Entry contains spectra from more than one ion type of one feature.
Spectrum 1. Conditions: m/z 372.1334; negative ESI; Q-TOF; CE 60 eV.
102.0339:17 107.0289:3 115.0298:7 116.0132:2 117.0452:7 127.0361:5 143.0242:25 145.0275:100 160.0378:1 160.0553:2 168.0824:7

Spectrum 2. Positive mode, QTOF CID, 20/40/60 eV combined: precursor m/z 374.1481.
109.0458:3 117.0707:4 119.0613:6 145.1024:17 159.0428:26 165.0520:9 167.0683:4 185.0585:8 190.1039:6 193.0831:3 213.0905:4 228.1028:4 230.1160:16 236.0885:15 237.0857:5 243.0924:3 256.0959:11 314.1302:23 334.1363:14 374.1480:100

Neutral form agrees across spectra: 373.1407 from 372.1334 as [M-H]-, 373.1408 from 374.1481 as [M+H]+.
Neutral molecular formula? C20H18F3N3O. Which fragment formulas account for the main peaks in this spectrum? from the [M+H]+ precursor, 334.1363 C20H17FN3O+; 314.1302 C20H16N3O+; 236.0885 C13H12F2NO+; 230.1160 C12H15F3N+; 159.0428 C8H6F3+. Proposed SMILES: N#Cc1ccc(NC(=O)N2CCCCC2c2cccc(C(F)(F)F)c2)cc1.
